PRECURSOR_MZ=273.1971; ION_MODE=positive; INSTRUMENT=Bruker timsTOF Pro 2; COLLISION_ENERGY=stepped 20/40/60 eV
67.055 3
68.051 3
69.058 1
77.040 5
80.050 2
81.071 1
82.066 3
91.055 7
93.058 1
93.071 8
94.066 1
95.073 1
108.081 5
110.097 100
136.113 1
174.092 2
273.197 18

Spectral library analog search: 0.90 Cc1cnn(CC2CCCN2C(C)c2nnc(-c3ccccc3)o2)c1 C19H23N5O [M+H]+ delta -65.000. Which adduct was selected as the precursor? [M+H]+. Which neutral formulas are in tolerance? C15H29O2P (-2.5 ppm), C17H24N2O (+3.5 ppm), C7H22F2N8O (+5.0 ppm), C12H24F4N2 (+8.3 ppm), C10H21FN8 (+9.2 ppm); 8 CHNOPSFCl formulas within 10 ppm. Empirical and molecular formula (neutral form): C17H24N2O. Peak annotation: 110.097 C7H12N+; 93.071 C7H9+; 91.055 C7H7+. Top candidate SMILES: CCc1cc(NC(=O)C2CCC(C3CC3)N2)ccc1C.
